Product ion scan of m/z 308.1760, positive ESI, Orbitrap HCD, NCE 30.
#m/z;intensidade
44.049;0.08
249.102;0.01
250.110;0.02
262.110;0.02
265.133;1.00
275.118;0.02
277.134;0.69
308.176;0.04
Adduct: [M+H]+
Formula: C19H21N3O
Rdbe: 11
Class: Benzazepines
Smiles: CN1CCC(=C2c3ccccc3CCn3c(C=O)cnc32)CC1
Name: Alcaftadine
